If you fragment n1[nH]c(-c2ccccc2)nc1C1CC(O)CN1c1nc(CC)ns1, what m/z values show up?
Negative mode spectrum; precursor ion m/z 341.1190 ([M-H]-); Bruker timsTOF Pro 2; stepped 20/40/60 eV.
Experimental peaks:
128.029	45	C4H6N3S-
157.064	102
170.039	26	C6H8N3OS-
170.072	999	C10H8N3-
172.088	108	C10H10N3-
182.072	53	C11H8N3-
184.088	26	C11H10N3-
200.083	189	C11H10N3O-
212.082	94	C12H10N3O-
236.093	28
323.108	57	C16H15N6S-
341.118	918	C16H17N6OS-
